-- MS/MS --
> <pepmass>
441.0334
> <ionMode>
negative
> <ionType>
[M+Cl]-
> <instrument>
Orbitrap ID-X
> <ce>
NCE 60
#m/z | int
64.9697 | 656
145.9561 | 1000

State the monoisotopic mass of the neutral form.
406.0641
What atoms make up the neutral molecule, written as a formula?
C17H19BrN4O3
What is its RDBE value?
10
